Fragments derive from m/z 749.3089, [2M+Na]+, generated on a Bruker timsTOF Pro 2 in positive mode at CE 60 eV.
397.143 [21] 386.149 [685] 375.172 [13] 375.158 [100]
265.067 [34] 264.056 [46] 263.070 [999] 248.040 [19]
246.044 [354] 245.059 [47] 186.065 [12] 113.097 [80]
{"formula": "C21H21N3O3", "groups": "amide, benzene ring, pyrazole", "smiles": "O1c2c(cccc2OCC(=O)Nc2ccc(-n3cccn3)cc2)CC1(C)C"}
